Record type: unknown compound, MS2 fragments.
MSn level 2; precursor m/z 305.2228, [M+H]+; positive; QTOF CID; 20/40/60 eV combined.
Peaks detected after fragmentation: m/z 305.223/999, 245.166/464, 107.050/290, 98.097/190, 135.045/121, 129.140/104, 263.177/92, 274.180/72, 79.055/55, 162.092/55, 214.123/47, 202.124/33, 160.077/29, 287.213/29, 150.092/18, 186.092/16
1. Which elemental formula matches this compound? C18H28N2O2
2. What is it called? 1-{3-[(methylamino)methyl]piperidin-1-yl}-2-[2-(propan-2-yloxy)phenyl]ethan-1-one
3. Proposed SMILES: C1CCN(C(=O)Cc2ccccc2OC(C)C)CC1CNC
